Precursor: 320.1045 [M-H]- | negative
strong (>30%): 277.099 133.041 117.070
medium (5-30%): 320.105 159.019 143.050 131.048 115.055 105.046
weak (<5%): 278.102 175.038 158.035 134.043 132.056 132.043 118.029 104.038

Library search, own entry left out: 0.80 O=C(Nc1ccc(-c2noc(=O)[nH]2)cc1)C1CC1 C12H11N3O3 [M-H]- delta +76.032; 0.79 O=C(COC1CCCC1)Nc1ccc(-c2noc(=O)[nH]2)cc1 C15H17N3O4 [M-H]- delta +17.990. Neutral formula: C18H15N3O3. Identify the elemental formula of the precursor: C18H14N3O3-. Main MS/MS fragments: 143.050 C10H7O-, 133.041 C7H5N2O-, 117.070 C9H9-. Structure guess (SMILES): o1nc(-c2ccc(NC(=O)C3CC3c3ccccc3)cc2)[nH]c1=O. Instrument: Bruker timsTOF Pro 2. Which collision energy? 40 eV. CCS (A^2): 185.7.
